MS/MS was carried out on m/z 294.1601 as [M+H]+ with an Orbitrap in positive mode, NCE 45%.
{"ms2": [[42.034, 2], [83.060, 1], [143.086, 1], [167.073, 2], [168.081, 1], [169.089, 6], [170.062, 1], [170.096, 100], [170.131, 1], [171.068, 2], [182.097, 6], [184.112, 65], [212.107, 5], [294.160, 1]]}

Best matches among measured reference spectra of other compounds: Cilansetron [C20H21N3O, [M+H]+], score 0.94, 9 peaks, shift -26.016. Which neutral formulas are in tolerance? C18H19N3O (0.0 ppm), C10H21ClFN7 (-0.9 ppm), C8H17F2N9O (+1.4 ppm), C10H23N5O3S (+2.3 ppm); 7 CHNOPSFCl formulas within 5 ppm. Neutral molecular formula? C18H19N3O. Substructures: ketone, benzene ring, indole, imidazole. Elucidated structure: Cn1c2c(c3ccccc31)C(=O)C(Cn1ccnc1C)CC2. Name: ondansetron.
